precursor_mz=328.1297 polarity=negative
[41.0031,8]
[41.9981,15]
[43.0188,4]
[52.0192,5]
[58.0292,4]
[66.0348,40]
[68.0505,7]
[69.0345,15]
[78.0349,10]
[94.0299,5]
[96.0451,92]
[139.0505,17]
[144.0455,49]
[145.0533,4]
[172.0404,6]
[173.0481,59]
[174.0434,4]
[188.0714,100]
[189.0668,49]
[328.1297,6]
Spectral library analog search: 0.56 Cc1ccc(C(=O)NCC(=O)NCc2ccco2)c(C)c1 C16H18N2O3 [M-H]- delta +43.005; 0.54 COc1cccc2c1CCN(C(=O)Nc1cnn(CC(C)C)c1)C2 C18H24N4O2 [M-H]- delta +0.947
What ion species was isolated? [M-H]-
Formula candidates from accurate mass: C17H19N3O4 (-1.8 ppm), C12H28ClN3OS2 (+2.3 ppm), C9H21ClFN7O3 (-2.6 ppm), C17H22ClF2NO (+3.6 ppm); 23 CHNOPSFCl formulas within 5 ppm
Candidate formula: C17H19N3O4
Diagnostic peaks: 41.9981 = cyanate
Which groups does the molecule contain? lactam; methoxy; urea; benzene ring; furan
Translate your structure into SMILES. COc1cccc(N2CC(NC(=O)NCc3ccco3)CC2=O)c1
MS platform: Orbitrap ID-X, MSn scans merged into one pseudo-MS2
CE: merged NCE 20/30/40/60
